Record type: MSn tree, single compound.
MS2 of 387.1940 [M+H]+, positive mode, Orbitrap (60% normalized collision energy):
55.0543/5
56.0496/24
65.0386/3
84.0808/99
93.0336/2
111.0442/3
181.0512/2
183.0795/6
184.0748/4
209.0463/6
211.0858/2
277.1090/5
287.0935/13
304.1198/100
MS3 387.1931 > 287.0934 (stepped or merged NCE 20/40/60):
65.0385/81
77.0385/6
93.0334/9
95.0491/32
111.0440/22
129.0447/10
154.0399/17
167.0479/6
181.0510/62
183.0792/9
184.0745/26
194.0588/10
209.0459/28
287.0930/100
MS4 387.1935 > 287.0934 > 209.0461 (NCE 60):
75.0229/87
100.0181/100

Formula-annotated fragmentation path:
C22H23N6O+ -(C5H12N2)-> C17H11N4O+ -(C6H6)-> C11H5N4O+
{"formula": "C22H22N6O", "class": "Benzene and substituted derivatives / Diphenylethers", "smiles": "Nc1ncnc2c1c(-c1ccc(Oc3ccccc3)cc1)nn2C1CCCNC1", "name": "Btk inhibitor 1"}
